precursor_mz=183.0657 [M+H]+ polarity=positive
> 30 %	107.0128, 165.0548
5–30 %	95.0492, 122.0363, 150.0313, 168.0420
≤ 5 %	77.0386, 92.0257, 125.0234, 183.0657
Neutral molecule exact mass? 182.0579
Possible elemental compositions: C9H10O4 (+2.8 ppm), C6H11FO5 (-3.5 ppm), C10H6N4 (-4.5 ppm); 4 CHNOPSFCl formulas within 5 ppm
What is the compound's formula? C9H10O4
Major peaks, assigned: 168.0420 C8H8O4+, 165.0548 C9H9O3+, 122.0363 C7H6O2+, 107.0128 C6H3O2+, 95.0492 C6H7O+
Chemical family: Benzenoids > Benzene and substituted derivatives > Benzoic acids and derivatives
Assigned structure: COc1cccc(OC)c1C(=O)O
Q: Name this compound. 2,6-DIMETHOXYBENZOIC ACID
Family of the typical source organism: Hypoxidaceae
MS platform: Orbitrap ID-X
Which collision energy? stepped or merged NCE 15/20/60
